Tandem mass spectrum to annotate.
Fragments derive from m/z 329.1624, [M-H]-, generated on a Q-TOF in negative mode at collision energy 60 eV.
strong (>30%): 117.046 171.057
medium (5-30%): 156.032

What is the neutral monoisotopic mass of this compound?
330.1692
m/z 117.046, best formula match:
C7H5N2-
What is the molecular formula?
C17H22N4O3
Groups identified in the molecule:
amide, alcohol, tertiary amine, nitrile, benzene ring, piperidine
Structure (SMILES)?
CC(C(=O)Nc1ccccc1C#N)N1CCCC(O)(CC(N)=O)C1
